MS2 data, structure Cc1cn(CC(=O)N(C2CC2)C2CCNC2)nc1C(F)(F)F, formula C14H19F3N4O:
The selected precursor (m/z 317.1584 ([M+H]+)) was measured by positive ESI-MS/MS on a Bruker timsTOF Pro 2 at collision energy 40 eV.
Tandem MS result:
Large (30-100%):
163.049 [C6H6F3N2+]
Medium (5-30%):
82.066 [C5H8N+] / 110.097 [C7H12N+] / 143.042 / 171.037 [C7H5F2N2O+] / 257.141 [C14H17N4O+]
Small (0-5%):
70.066 [C4H8N+] / 111.092 [C6H11N2+] / 113.052 / 116.031 / 121.077 / 127.124 [C7H15N2+] / 191.044 [C7H6F3N2O+]
Collision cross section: 169.9
